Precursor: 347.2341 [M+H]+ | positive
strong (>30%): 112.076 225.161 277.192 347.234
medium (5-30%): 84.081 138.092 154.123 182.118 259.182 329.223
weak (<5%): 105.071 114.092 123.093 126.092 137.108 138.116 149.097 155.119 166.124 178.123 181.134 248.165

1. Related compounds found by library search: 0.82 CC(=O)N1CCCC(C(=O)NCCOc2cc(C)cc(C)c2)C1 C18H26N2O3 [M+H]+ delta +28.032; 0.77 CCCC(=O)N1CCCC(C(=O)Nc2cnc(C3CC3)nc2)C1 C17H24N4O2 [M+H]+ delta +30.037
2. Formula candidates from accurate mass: C19H35ClO3 (-1.9 ppm), C20H30N2O3 (+3.4 ppm), C10H28F2N8O3 (+4.6 ppm), C17H31F5O (-7.7 ppm), C25H30O (-8.2 ppm); 19 CHNOPSFCl formulas within 10 ppm
3. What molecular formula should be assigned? C20H30N2O3
4. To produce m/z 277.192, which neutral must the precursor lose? C4H6O
5. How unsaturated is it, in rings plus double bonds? 7
6. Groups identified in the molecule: amide; benzene ring; piperidine
7. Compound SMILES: Cc1cccc(C)c1OCCNC(=O)C1CCCN(C(=O)C(C)C)C1
8. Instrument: Bruker timsTOF Pro 2
9. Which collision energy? 20/40/60 eV combined
